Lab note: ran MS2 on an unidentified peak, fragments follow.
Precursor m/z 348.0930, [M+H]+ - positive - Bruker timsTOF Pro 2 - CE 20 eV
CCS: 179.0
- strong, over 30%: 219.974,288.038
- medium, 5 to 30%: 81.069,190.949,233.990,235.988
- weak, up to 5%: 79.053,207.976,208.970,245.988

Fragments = 81.069 C6H9+
Formula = C14H21NO5S2
Smiles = c1(S(=O)(=O)N2CCC(OC(C)C)CC2C)csc(C(=O)O)c1
